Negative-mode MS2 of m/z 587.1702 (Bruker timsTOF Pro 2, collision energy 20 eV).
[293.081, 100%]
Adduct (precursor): [2M-H]-
Determine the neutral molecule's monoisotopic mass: 294.0884
Formula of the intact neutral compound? C13H15ClN4O2
